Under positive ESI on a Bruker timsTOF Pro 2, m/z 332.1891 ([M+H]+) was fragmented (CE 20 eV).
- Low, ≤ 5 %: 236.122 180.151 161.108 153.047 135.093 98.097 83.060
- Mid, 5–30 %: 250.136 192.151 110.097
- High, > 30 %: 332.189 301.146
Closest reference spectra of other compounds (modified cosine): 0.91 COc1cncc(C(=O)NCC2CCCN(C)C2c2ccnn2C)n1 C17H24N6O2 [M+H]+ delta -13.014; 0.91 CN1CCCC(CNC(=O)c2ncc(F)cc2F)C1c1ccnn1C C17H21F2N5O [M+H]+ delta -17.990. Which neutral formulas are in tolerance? C9H24ClF2N9 (+2.1 ppm), C16H27ClFN3O (-2.6 ppm), C17H22FN5O (+3.0 ppm), C20H21N5 (+6.4 ppm); 23 CHNOPSFCl formulas within 10 ppm. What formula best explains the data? C17H22FN5O. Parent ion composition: C17H23FN5O+. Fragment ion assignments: 301.146 C16H18FN4O+; 250.136 C13H17FN3O+; 110.097 C7H12N+. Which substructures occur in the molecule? amide; tertiary amine; pyridine; piperidine; pyrazole; aryl fluoride. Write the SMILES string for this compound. CN1CCCC(CNC(=O)c2ccncc2F)C1c1ccnn1C. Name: 3-fluoro-N-{[(2R,3S)-1-methyl-2-(1-methyl-1H-pyrazol-5-yl)piperidin-3-yl]methyl}pyridine-4-carboxamide.
